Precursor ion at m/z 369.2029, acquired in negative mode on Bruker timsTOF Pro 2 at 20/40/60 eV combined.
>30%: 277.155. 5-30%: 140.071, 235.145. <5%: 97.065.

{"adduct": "[M+HCOO]-", "formula": "C17H28N2O4", "fragments": "277.155 C15H21N2O3-; 235.145 C13H19N2O2-; 140.071 C7H10NO2-", "smiles": "O=C(CC(C)(C)CC(=O)OCC)NC1CCC(=O)NC1C1CC1", "name": "ethyl 4-[(2-cyclopropyl-6-oxopiperidin-3-yl)carbamoyl]-3,3-dimethylbutanoate"}
